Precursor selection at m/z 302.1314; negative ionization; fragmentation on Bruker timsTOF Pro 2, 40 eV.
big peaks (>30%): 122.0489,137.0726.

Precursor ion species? [M-H]-
Possible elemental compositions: C9H18FN9S (-1.0 ppm), C16H18FN3O2 (+1.2 ppm), C11H19ClFN7 (+4.0 ppm), C14H23FNO3P (-4.2 ppm), C11H24F2NO4P (-8.0 ppm); 28 CHNOPSFCl formulas within 10 ppm
Which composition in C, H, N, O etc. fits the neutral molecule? C16H18FN3O2
Note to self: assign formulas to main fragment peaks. 122.0489 C6H6N2O-
Can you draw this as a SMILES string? Cc1cc(=O)n(C)cc1NC(=O)NCCc1ccccc1F
Which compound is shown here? 3-(1,4-dimethyl-6-oxo-1,6-dihydropyridin-3-yl)-1-[2-(2-fluorophenyl)ethyl]urea
